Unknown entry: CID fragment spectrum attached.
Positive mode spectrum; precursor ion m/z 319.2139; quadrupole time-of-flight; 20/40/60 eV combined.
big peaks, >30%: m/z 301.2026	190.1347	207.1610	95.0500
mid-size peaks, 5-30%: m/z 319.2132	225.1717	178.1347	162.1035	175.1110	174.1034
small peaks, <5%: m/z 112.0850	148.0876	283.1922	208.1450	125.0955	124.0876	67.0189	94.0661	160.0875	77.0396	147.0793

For [M+H]+ the neutral molecule weighs 319.2139 - 1.0073 = 318.2066.
14 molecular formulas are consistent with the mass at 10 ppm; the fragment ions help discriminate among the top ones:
C15H31N2O3P -1.9 ppm, 96%
C17H26N4O2 +3.3 ppm, 99%
C10H23FN10O +8.1 ppm, 98%
C17H26N4O2 (+3.3 ppm, RDBE 7) gives the best fit to the product ions.
Product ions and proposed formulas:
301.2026 C17H25N4O+, loss of water (H2O)
225.1717 C11H21N4O+, loss of C6H6O
207.1610 C11H19N4+, loss of C6H8O2
190.1347 C11H16N3+, loss of C6H11NO2
178.1347 C10H16N3+, loss of C7H11NO2
175.1110 C12H15O+, loss of C5H12N4O
174.1034 C10H12N3+, loss of C7H15NO2
162.1035 C9H12N3+, loss of C8H15NO2
95.0500 C6H7O+, loss of C11H20N4O
The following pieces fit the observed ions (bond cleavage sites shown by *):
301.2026 *C1CC(c2nnc(C(C)C)[nH]2)CC1CNC(=O)C=C1CCC1
225.1717 *NCC1CC(c2nnc(C(C)C)[nH]2)CC1O
207.1610 *NCC1CC(c2nnc(C(C)C)[nH]2)CC1*
190.1347 *CC1CC(c2nnc(C(C)C)[nH]2)CC1*
Pretty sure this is CC(C)c1nnc(C2CC(O)C(CNC(=O)C=C3CCC3)C2)[nH]1 - formula checks out as C17H26N4O2.
